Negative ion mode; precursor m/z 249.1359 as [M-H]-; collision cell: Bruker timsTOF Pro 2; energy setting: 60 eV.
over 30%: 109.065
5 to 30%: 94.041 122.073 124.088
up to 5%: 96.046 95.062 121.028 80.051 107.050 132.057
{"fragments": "124.088 C6H10N3-; 122.073 C6H8N3-; 96.046 C5H6NO-; 95.062 C5H7N2-; 94.041 C4H4N3-", "formula": "C12H18N4O2", "smiles": "CCc1cc(NC(=O)C2CCCC(=O)N2)n(C)n1"}
